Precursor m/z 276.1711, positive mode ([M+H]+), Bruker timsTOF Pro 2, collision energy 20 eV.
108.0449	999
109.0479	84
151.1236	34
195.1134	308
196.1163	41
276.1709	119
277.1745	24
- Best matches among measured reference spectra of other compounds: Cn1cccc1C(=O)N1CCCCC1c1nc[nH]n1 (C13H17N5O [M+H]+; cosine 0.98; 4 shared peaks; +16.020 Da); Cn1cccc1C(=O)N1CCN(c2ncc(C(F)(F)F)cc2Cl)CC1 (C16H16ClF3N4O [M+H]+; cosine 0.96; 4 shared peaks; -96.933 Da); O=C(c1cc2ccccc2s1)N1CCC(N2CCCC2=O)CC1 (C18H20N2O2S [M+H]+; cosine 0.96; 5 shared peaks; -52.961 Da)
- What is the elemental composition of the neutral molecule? C15H21N3O2
- Output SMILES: Cn1cccc1C(=O)N1CCC(N2CCCC2=O)CC1
- Name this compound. 1-[1-(1-methyl-1H-pyrrole-2-carbonyl)piperidin-4-yl]pyrrolidin-2-one
